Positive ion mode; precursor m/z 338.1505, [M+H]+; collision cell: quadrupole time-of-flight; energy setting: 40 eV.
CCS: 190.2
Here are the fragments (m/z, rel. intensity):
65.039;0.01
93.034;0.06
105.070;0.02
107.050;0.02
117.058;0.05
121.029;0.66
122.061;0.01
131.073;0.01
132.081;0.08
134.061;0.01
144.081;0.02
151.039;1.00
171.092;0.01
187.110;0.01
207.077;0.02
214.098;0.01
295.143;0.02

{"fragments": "151.039 C8H7O3+, 121.029 C7H5O2+, 93.034 C6H5O+", "formula": "C19H19N3O3", "groups": "amide; benzene ring; furan; pyrazole", "smiles": "Cc1ccc(-n2cc(NC(=O)c3occ4c3CCOC4)cn2)c(C)c1"}
